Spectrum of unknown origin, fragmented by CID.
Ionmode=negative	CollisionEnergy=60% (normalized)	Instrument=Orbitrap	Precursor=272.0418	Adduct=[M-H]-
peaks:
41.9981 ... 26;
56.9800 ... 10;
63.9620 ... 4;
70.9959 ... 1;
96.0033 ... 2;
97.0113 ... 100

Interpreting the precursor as [M-H]- gives M = 272.0418 + 1.0073, i.e. 273.0491 Da.
17 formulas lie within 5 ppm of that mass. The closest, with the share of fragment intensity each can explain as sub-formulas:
C11H15NO3S2 -0.9 ppm, 100%
C9H9F2N5OS -1.9 ppm, 98%
C6H7F4N5O3 +2.1 ppm, 90%
C6H16ClN5OS2 +2.2 ppm, 98%
C8H13F2NO5S +3.0 ppm, 100%
Equal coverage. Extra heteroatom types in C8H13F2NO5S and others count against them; C11H15NO3S2 stands (-0.9 ppm, RDBE 5).
Sub-formulas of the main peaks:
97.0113 C5H5S-, loss of C6H9NO3S
63.9620 O2S-, loss of C11H14NOS
56.9800 C2HS-, loss of C9H13NO3S
41.9981 CNO-, loss of C10H14O2S2; cyanate
Each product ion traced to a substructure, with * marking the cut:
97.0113 *c1ccc(C)s1
It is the C11H15NO3S2 compound drawn as O=S(=O)(NC(=O)c1ccc(C)s1)C1(CC)CC1.
